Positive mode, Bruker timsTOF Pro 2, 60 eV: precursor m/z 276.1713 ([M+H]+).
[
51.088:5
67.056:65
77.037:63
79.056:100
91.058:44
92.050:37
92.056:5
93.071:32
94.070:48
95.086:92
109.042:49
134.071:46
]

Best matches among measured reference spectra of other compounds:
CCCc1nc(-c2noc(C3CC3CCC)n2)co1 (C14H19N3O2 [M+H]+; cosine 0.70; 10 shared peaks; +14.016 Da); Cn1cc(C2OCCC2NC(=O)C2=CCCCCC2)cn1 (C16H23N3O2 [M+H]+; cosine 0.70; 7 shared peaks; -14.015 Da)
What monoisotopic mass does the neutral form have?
275.1634
Top-ranked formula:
C15H21N3O2
m/z 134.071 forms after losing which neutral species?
C8H14O2
Structure, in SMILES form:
[nH]1cc(C(=O)NC(C2CC2)C2CC2)c(C2CCOC2)n1
